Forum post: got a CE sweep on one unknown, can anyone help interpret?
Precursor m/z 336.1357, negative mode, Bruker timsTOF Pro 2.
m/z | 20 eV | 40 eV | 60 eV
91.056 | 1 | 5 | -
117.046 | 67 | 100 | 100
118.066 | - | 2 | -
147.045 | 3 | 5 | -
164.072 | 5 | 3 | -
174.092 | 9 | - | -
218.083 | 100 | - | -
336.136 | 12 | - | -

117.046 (C7H5N2-) becomes the base peak at high energy, while 218.083 (C12H12NO3-) holds that role at low energy.
Fragmented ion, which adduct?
[M-H]-
Exercise: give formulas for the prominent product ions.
218.083 C12H12NO3-, 117.046 C7H5N2-
Top-ranked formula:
C19H19N3O3
Compound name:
(2R)-2-[3-(1H-1,3-benzodiazol-1-yl)propanamido]-3-phenylpropanoic acid
Enter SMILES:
O=C(CCn1cnc2ccccc21)NC(Cc1ccccc1)C(=O)O
